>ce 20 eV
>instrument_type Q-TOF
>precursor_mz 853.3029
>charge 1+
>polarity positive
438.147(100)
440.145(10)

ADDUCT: [2M+Na]+
FORMULA: C21H25N3O4S
